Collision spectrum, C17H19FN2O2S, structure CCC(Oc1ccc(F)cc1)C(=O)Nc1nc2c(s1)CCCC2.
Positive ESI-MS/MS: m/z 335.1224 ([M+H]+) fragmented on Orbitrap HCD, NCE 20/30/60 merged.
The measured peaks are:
        mz     Height annotation
--------------------------------
  181.0429        100  C8H9N2OS+
  335.1228         94 C17H20FN2O2S+
  195.0950         51 C10H15N2S+
  154.0555         32  C7H10N2S+
  155.0634         25  C7H11N2S+
  209.0745         20 C10H13N2OS+
  224.0981         18 C11H16N2OS+
  125.0393         10    C7H6FO+
  126.0242          8   C5H6N2S+
  168.0842          7
  167.0633          5  C8H11N2S+
  223.0902          5 C11H15N2OS+
   79.0538          4      C6H7+
  111.0237          4    C6H4FO+
  153.0707          4   C9H10FO+
  113.0413          4
